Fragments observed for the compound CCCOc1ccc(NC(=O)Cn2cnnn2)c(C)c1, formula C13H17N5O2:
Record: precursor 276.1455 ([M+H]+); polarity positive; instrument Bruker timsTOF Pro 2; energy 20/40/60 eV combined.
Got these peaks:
strong (>30%): 122.060 [C7H8NO+] 136.076 [C8H10NO+] 149.072 164.071 [C9H10NO2+] 191.118 220.145 248.141
medium (5-30%): 77.039 [C6H5+] 91.055 [C7H7+] 107.049 [C7H7O+] 120.045 [C7H6NO+] 121.052 132.045 [C8H6NO+] 148.065 149.048 149.095 [C10H13O+]
